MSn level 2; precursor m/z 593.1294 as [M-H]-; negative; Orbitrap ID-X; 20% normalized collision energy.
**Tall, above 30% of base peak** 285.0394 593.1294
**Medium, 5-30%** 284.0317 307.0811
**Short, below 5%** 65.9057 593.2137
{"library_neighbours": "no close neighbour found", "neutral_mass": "594.1373", "formula": "C30H26O13", "fragments": "307.0811 C15H15O7-, 285.0394 C15H9O6-, 284.0317 C15H8O6-", "class": "Flavonoid glycosides", "np_class": "Shikimates and Phenylpropanoids > Flavonoids", "smiles": "O=C(C=Cc1ccc(O)cc1)OCC1OC(Oc2c(-c3ccc(O)cc3)oc3cc(O)cc(O)c3c2=O)C(O)C(O)C1O", "name": "Tiliroside", "reported_from": "Quercus ilex, Phlomoides spectabilis, Pteridium aquilinum and 43 more"}
